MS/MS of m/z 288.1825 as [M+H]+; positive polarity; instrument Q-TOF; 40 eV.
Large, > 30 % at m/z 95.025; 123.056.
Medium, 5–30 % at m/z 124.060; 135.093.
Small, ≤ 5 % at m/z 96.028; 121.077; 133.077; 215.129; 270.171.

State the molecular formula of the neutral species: C15H21N5O
Hydrogen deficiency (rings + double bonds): 8
Structure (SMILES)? CCn1cc(C(=O)N(C)CC2CCn3ccnc3C2)cn1
